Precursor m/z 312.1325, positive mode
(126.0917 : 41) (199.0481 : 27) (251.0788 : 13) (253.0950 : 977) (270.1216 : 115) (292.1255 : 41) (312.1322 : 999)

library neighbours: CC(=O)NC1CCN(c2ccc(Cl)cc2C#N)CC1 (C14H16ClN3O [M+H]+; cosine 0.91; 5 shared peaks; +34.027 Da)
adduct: [M+H]+
candidate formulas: C11H22ClN3O5 (+1.4 ppm), C15H16F3N3O (+2.2 ppm), C13H21F3NO2P (-3.1 ppm), C11H23Cl2N5O (-8.8 ppm); 36 CHNOPSFCl formulas within 10 ppm
formula: C15H16F3N3O
smiles: CC(=O)NC1CCN(c2ccc(C#N)c(C(F)(F)F)c2)CC1
instrument: Bruker timsTOF Pro 2
collision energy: 20 eV
ccs: 171.7
